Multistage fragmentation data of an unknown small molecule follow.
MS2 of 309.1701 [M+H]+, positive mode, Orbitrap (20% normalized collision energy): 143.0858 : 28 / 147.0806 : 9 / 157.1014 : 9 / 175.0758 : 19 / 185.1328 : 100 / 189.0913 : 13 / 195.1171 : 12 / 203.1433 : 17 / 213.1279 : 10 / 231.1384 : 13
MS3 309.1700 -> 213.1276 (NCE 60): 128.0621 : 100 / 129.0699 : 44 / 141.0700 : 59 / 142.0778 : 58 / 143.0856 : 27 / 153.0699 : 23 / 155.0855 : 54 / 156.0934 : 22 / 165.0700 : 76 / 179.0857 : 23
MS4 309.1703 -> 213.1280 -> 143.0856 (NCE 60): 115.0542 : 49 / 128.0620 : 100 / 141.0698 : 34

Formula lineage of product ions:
C17H25O5+ -(C2H8O4)-> C15H17O+ -(C4H6O)-> C11H11+
Formula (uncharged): C17H24O5
How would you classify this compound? Terpene lactones
Biosynthetic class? Terpenoids / Sesquiterpenoids / Germacrane sesquiterpenoids
Proposed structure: C=C1C(=O)OC2CC(C)=C(C(C)CCCOC(C)=O)C(O)C12
Which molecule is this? Inulicin
Primary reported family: Asteraceae
